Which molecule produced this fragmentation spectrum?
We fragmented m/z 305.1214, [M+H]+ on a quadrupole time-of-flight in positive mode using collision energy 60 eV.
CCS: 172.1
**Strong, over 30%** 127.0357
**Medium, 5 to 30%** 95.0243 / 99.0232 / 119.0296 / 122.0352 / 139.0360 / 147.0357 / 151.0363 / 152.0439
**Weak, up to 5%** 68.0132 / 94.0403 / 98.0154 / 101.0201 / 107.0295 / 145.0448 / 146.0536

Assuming [M+H]+, subtracting the adduct gives 305.1214 - 1.0073 = 304.1141 Da for the neutral.
Formula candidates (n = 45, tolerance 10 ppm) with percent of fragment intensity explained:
C15H14F2N4O +1.8 ppm, 100%
C12H15F3N4O2 -1.9 ppm, 94%
C13H19F2N2O2P -3.6 ppm, 84%
C8H11F3N10 +6.9 ppm, 89%
C12H18F2N4OS -9.3 ppm, 94%
The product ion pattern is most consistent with C15H14F2N4O (mass error +1.8 ppm, RDBE 10).
Candidate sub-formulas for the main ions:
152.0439 C9H6F2+, loss of C6H9N4O
151.0363 C9H5F2+, loss of C6H10N4O
139.0360 C8H5F2+, loss of C7H10N4O
127.0357 C7H5F2+, loss of C8H10N4O
122.0352 C5H4N3O+, loss of C10H11F2N
119.0296 C8H4F+, loss of C7H11FN4O
107.0295 C7H4F+, loss of C8H11FN4O
Correct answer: Nc1ncncc1C(=O)NC1(c2ccc(F)cc2F)CCC1 with formula C15H14F2N4O
